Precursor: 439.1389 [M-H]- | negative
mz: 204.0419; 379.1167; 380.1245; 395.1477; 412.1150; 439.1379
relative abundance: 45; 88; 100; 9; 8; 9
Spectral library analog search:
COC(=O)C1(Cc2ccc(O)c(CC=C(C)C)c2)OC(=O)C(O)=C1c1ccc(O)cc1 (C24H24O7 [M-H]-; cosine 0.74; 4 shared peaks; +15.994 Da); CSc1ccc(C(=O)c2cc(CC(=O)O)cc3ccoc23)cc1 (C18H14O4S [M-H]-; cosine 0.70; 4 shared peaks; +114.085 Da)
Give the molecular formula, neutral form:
C24H24O8
Give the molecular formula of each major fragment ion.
380.1245 C22H20O6-, 379.1167 C22H19O6-, 204.0419 C11H8O4-
What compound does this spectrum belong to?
Butyrolactone III
Elucidated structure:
COC(=O)C1(Cc2ccc(O)c(CC3OC3(C)C)c2)OC(=O)C(O)=C1c1ccc(O)cc1
Instrument:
Orbitrap ID-X
CE:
20% (normalized)
